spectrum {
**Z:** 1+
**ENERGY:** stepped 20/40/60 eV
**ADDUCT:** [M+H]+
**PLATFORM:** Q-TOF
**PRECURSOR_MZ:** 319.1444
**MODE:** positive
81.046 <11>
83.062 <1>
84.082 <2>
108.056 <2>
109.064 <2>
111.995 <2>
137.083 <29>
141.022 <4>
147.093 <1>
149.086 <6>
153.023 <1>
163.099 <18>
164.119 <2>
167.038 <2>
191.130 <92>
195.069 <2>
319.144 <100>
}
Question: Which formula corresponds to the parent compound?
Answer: C15H19ClN6
Question: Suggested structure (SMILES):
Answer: CNc1cc(N2CCCC2CNc2ncccc2Cl)ncn1
